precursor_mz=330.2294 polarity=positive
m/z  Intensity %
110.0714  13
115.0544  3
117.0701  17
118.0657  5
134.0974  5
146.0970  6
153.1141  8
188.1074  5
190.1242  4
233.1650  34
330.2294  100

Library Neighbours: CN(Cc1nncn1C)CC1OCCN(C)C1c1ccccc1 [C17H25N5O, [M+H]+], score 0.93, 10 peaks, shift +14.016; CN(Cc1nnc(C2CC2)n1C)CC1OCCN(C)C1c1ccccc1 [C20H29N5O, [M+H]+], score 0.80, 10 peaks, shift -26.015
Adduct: [M+H]+
Neutral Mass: 329.2216
Candidate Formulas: C18H27N5O (+1.7 ppm), C18H35NS2 (+3.1 ppm), C16H32N3O2P (-3.3 ppm), C12H29F2N5O3 (-5.2 ppm); 11 CHNOPSFCl formulas within 10 ppm
Formula: C18H27N5O
Rdbe: 8
Groups: tertiary amine, benzene ring, morpholine
Smiles: Cc1nnc(CN(C)CC2OCCN(C)C2c2ccccc2)n1C
Instrument: Bruker timsTOF Pro 2
Collision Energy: 20/40/60 eV combined
Ccs: 177.9
